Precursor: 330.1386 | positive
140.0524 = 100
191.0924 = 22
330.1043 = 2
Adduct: [M+H]+
Candidate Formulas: C11H22F2N3O4P (-0.8 ppm), C16H19N5OS (+0.9 ppm), C15H21ClFN3O2 (+2.1 ppm); 23 CHNOPSFCl formulas within 5 ppm
Formula: C16H19N5OS
Fragments: 191.0924 C9H11N4O+, 140.0524 C7H10NS+
Rdbe: 10
Smiles: Cc1nc(C)c(C(C)N(C)C(=O)Cn2ncc3cccnc32)s1
Instrument: Orbitrap ID-X
Collision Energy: NCE 15
